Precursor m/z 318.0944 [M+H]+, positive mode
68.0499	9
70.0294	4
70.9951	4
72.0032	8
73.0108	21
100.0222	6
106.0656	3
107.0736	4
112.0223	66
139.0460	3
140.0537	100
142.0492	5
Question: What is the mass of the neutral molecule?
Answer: 317.0868
Question: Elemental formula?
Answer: C12H19N3O3S2
Question: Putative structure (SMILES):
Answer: CCC(NC(=O)N1CCS(=O)(=O)CC1)c1nc(C)cs1
Question: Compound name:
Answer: N-[1-(4-methyl-1,3-thiazol-2-yl)propyl]-1,1-dioxo-1lambda6-thiomorpholine-4-carboxamide
Question: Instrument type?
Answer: Bruker timsTOF Pro 2
Question: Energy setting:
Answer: 60 eV
Question: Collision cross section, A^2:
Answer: 166.5
